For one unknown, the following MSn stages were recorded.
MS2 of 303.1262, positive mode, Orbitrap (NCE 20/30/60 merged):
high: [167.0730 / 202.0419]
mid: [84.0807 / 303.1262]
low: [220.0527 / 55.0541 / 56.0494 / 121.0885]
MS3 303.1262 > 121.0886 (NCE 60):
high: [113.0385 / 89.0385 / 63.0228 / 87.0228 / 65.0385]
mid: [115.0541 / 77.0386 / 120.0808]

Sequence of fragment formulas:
C17H20ClN2O+ -(C9H9ClNO)-> C8H11N+
adduct: [M+H]+
formula: C17H19ClN2O
smiles: Clc1ccc(C(OC2CCNCC2)c2ccccn2)cc1
